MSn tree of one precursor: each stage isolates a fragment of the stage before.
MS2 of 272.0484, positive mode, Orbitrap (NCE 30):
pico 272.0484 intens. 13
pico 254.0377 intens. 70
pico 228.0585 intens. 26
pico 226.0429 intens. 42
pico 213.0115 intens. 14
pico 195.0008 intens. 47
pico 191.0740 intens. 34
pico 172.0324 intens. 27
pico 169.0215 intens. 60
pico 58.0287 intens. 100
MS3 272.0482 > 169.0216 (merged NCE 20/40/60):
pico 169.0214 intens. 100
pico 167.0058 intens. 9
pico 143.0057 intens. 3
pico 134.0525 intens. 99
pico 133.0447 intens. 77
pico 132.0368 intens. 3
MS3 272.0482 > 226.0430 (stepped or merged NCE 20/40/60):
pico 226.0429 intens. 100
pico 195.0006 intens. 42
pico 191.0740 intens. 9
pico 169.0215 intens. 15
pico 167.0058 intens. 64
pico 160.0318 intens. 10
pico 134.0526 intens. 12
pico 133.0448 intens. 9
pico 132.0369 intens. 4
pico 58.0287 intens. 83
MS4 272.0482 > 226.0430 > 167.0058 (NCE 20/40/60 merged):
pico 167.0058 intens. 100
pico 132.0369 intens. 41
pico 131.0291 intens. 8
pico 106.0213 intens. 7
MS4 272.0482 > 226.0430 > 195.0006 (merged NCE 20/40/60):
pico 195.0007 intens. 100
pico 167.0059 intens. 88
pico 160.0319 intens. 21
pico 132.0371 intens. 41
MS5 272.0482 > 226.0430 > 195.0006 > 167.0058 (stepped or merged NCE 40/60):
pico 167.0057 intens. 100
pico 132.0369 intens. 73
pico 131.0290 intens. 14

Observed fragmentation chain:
C12H12ClFNO3+ -(C3H5NO3)-> C9H7ClF+
C12H12ClFNO3+ -(CH2O2)-> C11H10ClFNO+ -(C2H5NO)-> C9H5ClF+
C12H12ClFNO3+ -(CH2O2)-> C11H10ClFNO+ -(CH5N)-> C10H5ClFO+ -(CO)-> C9H5ClF+
Question: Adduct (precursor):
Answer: [M+H]+
Question: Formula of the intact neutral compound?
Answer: C12H11ClFNO3
Question: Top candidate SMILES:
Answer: CN1C(=O)CC(C(=O)O)C1c1ccc(Cl)c(F)c1
